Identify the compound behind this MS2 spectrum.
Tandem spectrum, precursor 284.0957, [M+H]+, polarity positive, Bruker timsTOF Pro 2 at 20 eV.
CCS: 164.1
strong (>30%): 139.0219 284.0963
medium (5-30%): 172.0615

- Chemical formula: C13H17NO4S
- Structure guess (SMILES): Cc1scc(C(=O)N2CCC(O)(C(=O)O)CC2)c1C
